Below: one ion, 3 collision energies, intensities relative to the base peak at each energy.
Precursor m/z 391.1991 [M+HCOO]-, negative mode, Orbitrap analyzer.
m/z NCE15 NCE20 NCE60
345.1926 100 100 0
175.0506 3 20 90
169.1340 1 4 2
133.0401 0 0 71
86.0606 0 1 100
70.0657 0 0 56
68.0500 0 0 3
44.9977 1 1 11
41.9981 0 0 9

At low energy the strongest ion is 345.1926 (C18H25N4O3-), but at high energy 86.0606 (C4H8NO-) outgrows it.
FRAGMENTS	345.1926 C18H25N4O3-; 175.0506 C9H7N2O2-; 133.0401 C7H5N2O-; 86.0606 C4H8NO-; 70.0657 C4H8N-
FORMULA	C18H26N4O3
SMILES	c1ccc(NC(C)=O)cc1NC(=O)N1CCCN(C(=O)C(C)C)CC1
